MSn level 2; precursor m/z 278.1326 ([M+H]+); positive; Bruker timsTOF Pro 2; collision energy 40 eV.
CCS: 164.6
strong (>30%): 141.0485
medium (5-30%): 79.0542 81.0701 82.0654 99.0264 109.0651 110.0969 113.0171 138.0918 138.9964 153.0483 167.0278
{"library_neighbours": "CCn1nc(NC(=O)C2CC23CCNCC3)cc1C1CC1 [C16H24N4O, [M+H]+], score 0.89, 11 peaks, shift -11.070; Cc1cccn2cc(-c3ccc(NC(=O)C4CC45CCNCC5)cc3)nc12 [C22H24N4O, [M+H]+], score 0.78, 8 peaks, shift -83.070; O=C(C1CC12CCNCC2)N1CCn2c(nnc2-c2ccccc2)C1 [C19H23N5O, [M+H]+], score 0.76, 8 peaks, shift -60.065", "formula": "C14H19N3OS", "fragments": "167.0278 C7H7N2OS+; 141.0485 C6H9N2S+; 113.0171 C4H5N2S+; 109.0651 C7H9O+; 81.0701 C6H9+", "groups": "amide; secondary amine; piperidine; thiazole", "smiles": "O=C(Nc1nc(C2CC2)cs1)C1CC12CCNCC2"}
